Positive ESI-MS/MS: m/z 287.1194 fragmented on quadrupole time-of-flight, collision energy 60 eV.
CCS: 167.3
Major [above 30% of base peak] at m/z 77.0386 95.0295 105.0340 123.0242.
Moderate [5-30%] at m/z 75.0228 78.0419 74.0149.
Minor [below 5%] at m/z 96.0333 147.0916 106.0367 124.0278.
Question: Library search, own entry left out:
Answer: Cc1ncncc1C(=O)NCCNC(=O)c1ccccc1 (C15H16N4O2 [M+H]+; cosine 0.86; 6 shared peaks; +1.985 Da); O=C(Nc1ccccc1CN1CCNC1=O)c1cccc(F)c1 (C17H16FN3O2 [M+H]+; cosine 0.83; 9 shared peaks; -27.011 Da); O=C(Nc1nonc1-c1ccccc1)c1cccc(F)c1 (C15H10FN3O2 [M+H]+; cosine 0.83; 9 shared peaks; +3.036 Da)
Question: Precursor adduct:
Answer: [M+H]+
Question: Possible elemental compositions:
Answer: C16H15FN2O2 (+1.3 ppm), C10H21Cl2FN4 (-2.1 ppm), C8H19FN4O4S (+3.6 ppm), C11H24ClO4P (+7.2 ppm); 32 CHNOPSFCl formulas within 10 ppm
Question: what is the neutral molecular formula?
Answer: C16H15FN2O2
Question: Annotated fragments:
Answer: 147.0916 C9H11N2+, 123.0242 C7H4FO+, 105.0340 C7H5O+, 95.0295 C6H4F+, 77.0386 C6H5+, 75.0228 C6H3+, 74.0149 C6H2+
Question: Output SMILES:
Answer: O=C(NCCNC(=O)c1ccc(F)cc1)c1ccccc1
Question: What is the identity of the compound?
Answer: N-{2-[(4-fluorophenyl)formamido]ethyl}benzamide
